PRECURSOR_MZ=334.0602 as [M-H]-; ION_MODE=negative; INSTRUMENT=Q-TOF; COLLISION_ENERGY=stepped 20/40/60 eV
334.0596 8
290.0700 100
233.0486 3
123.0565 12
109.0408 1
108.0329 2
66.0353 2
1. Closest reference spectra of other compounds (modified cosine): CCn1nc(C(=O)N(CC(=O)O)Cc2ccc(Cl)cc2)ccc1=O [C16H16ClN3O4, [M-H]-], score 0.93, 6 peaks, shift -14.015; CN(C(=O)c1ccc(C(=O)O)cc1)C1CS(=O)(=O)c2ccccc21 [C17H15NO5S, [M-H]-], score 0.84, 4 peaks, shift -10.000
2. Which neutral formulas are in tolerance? C15H14ClN3O4 (+0.6 ppm), C16H9N5O4 (+6.0 ppm), C10H20ClFNO6P (-7.8 ppm), C10H11F6N3O3 (-8.9 ppm), C10H10N9O3P (+9.1 ppm); 86 CHNOPSFCl formulas within 10 ppm
3. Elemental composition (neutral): C15H14ClN3O4
4. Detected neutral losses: CO2 (carbon dioxide) to 290.0700
5. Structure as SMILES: O=c1ccc(C(=O)N(CC(=O)O)Cc2ccc(Cl)cc2)nn1C
